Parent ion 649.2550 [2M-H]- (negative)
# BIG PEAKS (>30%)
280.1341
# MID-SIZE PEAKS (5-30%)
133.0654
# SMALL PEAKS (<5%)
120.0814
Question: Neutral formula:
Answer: C19H19NO4
Question: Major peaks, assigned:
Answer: 280.1341 C18H18NO2-; 133.0654 C9H9O-
Question: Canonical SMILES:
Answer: CC1Cc2cc(C(=O)Nc3cccc(C(C)C(=O)O)c3)ccc2O1
Question: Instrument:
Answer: Bruker timsTOF Pro 2
Question: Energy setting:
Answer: 60 eV
Question: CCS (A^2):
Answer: 266.5
